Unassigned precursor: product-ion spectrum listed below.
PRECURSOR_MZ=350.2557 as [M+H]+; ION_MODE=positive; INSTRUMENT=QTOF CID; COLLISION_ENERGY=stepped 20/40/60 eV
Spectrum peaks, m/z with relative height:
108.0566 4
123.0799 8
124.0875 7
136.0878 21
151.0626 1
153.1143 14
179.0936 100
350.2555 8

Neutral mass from [M+H]+: 350.2557 - 1.0073 = 349.2484 Da.
Against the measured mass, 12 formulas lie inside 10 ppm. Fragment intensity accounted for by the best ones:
C15H32FN5O3 -1.4 ppm, 95%
C18H31N5O2 +1.9 ppm, 100%
C16H36N3O3P -2.9 ppm, 90%
C13H32ClN9 +4.3 ppm, 67%
C16H30F3N5 +8.9 ppm, 83%
Final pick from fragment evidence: C18H31N5O2, at +1.9 ppm, RDBE 6.
Annotated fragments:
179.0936 C8H11N4O+, loss of C10H21NO
153.1143 C7H13N4+, loss of C11H19NO2
136.0878 C7H10N3+, loss of C11H22N2O2
124.0875 C6H10N3+, loss of C12H22N2O2
123.0799 C8H11O+, loss of C10H21N5O
Likely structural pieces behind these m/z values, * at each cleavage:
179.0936 *C(=O)NCCc1nnc2n1CCC2
153.1143 *NCCc1nnc2n1CCC2
136.0878 *CCc1nnc2n1CCC2
124.0875 *Cc1nnc2n1CCC2
Compound: C1Cc2nnc(CCNC(=O)NC3CC(OCC)C3(CC)CC)n2C1; Formula: C18H31N5O2
